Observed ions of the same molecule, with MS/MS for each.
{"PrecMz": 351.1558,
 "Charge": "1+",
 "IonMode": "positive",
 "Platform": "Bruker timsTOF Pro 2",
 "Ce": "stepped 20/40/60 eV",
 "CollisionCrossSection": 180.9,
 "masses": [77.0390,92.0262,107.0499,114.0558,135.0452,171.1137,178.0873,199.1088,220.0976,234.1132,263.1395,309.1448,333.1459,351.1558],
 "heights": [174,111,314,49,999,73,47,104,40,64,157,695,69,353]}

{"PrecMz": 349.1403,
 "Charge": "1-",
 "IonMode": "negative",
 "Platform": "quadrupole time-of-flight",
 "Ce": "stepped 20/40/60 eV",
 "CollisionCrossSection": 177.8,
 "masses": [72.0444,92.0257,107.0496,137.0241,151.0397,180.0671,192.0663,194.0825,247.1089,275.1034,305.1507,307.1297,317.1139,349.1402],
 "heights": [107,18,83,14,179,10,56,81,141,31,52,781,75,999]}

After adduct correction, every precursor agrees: 350.1485 from 351.1558 as [M+H]+; 350.1476 from 349.1403 as [M-H]-.
Formula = C17H22N2O6
Fragments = from the [M-H]- precursor, 307.1297 C15H19N2O5-; 247.1089 C13H15N2O3-; 151.0397 C8H7O3-; 107.0496 C7H7O-; 72.0444 C3H6NO-
Smiles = COc1cccc(C(=O)N2CCOC(CN(CC(=O)O)C(C)=O)C2)c1
